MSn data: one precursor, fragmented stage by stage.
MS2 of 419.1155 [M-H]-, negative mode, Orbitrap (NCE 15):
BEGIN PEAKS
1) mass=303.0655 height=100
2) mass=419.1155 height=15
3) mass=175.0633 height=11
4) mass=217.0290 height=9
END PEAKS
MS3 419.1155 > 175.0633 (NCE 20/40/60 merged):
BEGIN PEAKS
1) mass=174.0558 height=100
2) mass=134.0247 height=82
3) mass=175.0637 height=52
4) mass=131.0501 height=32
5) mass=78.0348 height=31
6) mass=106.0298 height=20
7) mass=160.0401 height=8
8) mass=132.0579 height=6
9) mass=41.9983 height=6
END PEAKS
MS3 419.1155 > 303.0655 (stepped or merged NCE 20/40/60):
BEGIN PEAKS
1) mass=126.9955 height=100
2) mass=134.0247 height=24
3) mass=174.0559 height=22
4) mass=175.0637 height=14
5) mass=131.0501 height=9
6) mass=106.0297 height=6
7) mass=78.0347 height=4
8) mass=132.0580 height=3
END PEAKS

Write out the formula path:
C24H20ClN2O3- -(C8H6N)-> C16H14ClNO3-
Formula: C24H21ClN2O3
Name: AMPK activator 4
Smiles: CC(C)(Oc1ccc(Cl)cc1)C(=O)Nc1ccc(OCc2ccc(C#N)cc2)cc1
